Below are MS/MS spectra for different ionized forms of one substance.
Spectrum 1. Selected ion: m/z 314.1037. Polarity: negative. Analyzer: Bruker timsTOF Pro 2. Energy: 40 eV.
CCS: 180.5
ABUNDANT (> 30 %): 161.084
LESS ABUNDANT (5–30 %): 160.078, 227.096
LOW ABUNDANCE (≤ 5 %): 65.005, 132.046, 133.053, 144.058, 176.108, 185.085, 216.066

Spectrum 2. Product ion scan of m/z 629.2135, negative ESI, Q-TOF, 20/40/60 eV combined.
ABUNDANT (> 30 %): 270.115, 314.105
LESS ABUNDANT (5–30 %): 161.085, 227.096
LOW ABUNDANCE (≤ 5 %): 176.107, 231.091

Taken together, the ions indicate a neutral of 315.1110 from 314.1037 as [M-H]-, 315.1104 from 629.2135 as [2M-H]-.
Q: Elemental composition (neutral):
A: C17H17NO5
Q: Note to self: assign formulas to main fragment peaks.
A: from the [M-H]- precursor, 176.108 C11H14NO-; 161.084 C10H11NO-; 160.078 C10H10NO-; 133.053 C8H7NO-
Q: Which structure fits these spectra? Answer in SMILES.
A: c1(C(=O)N2CCCCc3cc(OC)ccc32)cc(C(=O)O)co1
